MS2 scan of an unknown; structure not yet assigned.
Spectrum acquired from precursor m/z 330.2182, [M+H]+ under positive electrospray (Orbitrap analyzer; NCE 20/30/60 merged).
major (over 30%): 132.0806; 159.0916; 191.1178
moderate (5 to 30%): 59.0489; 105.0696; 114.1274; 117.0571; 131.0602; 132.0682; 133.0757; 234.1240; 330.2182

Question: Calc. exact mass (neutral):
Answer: 329.2103
Question: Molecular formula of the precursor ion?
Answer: C19H28N3O2+
Question: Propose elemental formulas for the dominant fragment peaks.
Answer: 234.1240 C12H16N3O2+, 191.1178 C11H15N2O+, 159.0916 C10H11N2+, 132.0806 C9H10N+, 114.1274 C7H16N+
Question: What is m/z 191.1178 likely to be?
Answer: C11H15N2O+
Question: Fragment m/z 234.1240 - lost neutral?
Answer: C7H12
Question: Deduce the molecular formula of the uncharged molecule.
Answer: C19H27N3O2
Question: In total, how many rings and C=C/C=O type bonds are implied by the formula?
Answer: 8
Question: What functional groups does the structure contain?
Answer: methoxy, urea, benzene ring, indole
Question: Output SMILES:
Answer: COCCn1cc(NC(=O)NC2CCCCC2C)c2ccccc21
